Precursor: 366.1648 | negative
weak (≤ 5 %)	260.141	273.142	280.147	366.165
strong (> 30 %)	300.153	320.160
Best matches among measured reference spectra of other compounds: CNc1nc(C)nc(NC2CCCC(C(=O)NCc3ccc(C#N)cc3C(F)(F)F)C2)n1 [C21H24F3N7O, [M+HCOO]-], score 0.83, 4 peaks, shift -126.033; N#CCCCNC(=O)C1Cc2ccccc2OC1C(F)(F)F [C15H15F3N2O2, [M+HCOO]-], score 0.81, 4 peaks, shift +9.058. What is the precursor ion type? [M+HCOO]-. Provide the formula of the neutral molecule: C14H22F3N3O2. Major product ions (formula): 320.160 C14H21F3N3O2-, 300.153 C14H20F2N3O2-. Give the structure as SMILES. O=C(NCC(F)(F)F)NC1CCN(C(=O)C2CCCCC2)C1. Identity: 1-(1-cyclohexanecarbonylpyrrolidin-3-yl)-3-(2,2,2-trifluoroethyl)urea. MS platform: Bruker timsTOF Pro 2. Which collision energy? 20 eV. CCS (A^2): 188.1.
